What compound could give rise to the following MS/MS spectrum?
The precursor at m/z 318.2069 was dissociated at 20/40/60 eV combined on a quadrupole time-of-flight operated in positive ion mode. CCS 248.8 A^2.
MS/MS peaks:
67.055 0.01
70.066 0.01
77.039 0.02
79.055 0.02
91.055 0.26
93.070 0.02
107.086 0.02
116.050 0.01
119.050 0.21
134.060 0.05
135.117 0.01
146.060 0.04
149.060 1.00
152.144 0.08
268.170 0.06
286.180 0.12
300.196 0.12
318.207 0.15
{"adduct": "[M+H]+", "formula": "C19H27NO3", "smiles": "COCc1ccccc1C(=O)N1CCCC1C1CCCCC1O"}
